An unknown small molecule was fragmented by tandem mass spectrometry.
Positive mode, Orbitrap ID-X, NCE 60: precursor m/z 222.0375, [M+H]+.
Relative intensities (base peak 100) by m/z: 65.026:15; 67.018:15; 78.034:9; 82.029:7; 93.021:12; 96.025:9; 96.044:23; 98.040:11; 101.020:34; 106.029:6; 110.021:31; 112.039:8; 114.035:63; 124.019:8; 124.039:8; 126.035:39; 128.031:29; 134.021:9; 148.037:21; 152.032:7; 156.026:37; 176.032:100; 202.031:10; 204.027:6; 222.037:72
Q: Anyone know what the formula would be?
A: C8H6F3NO3
Q: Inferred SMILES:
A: O=C(O)c1cccn(CC(F)(F)F)c1=O
